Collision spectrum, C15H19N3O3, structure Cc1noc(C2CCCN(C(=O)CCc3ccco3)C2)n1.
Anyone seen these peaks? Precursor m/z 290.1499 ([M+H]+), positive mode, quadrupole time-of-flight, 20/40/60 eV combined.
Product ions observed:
# HIGH [above 30% of base peak]
81.034; 139.087; 168.114; 290.150
# MID [5-30%]
82.065; 84.081
# LOW [below 5%]
95.061; 112.076; 151.087
Ion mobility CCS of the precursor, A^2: 157.0
